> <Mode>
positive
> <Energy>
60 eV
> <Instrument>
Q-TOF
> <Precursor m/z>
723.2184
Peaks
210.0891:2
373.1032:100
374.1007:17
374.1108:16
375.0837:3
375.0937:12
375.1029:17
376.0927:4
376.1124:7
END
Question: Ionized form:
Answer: [2M+Na]+
Question: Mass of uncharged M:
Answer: 350.1146
Question: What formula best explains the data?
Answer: C16H19ClN4O3
Question: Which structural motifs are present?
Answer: amide; methoxy; benzene ring; morpholine; aryl chloride
Question: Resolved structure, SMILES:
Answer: COCC1CN(C(=O)c2nn(-c3cccc(Cl)c3)nc2C)CCO1
Question: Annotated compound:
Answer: 4-[2-(3-chlorophenyl)-5-methyl-2H-1,2,3-triazole-4-carbonyl]-2-(methoxymethyl)morpholine
